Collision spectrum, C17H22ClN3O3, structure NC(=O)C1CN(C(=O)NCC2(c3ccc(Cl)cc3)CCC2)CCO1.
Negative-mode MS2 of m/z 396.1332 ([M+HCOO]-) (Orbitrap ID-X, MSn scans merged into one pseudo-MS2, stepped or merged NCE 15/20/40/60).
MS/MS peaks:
(41.998, 18) [CNO-], (44.998, 100),
(72.009, 4) [C2H2NO2-], (74.025, 19) [C2H4NO2-],
(86.024, 4) [C3H4NO2-], (111.056, 5) [C5H7N2O-],
(129.067, 38) [C5H9N2O2-], (350.128, 33) [C17H21ClN3O3-]
